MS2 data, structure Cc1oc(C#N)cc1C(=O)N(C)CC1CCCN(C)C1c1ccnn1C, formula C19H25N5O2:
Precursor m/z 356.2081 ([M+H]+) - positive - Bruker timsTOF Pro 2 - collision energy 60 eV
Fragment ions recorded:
135.093,"25" "C8H11N2+"
134.024,"1000" "C7H4NO2+"
110.097,"239" "C7H12N+"
97.089,"30" "C6H11N+"
96.081,"60" "C6H10N+"
95.061,"91" "C5H7N2+"
94.066,"38" "C6H8N+"
82.066,"29" "C5H8N+"
